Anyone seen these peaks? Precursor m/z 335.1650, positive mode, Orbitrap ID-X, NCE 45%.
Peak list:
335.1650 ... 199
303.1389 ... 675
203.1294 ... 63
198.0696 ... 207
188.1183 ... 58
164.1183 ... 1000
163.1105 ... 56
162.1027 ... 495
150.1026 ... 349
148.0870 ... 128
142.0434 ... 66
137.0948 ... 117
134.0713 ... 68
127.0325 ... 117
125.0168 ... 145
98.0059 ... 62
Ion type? [M+H]+. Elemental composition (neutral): C15H22N6OS. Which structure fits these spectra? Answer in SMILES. CCc1c(C)ncnc1N1CCN(c2nc(COC)ns2)CC1. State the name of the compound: 5-ethyl-4-{4-[3-(methoxymethyl)-1,2,4-thiadiazol-5-yl]piperazin-1-yl}-6-methylpyrimidine.
